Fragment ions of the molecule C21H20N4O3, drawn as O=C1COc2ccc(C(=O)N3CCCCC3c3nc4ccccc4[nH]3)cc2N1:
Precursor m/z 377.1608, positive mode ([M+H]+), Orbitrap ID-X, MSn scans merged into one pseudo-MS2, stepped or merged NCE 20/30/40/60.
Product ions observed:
s (above 30% of base peak) | 65.0385,176.0341,377.1602
m (5-30%) | 51.0229,78.0337,84.0805,92.0494,106.0286
